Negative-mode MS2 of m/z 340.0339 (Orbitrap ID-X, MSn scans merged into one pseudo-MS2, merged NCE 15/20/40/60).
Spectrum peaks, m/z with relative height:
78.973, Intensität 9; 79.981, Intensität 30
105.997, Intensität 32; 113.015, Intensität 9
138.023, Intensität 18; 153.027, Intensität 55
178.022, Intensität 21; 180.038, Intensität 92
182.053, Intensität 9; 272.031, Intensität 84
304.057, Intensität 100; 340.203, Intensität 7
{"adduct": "[M+Cl]-", "formula": "C11H13F2N3O3S", "name": "N-[(4,5-difluoro-1H-1,3-benzodiazol-2-yl)methyl]-2-methoxyethane-1-sulfonamide", "smiles": "COCCS(=O)(=O)NCc1nc2c(F)c(F)ccc2[nH]1"}
